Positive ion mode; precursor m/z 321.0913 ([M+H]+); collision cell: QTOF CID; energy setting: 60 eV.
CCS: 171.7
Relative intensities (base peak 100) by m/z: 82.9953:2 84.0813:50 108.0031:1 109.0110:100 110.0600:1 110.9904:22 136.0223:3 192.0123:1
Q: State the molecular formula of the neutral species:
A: C15H16N2O4S
Q: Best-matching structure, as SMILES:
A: O=C(O)C1CCCCN1C(=O)Cc1coc(-c2cccs2)n1
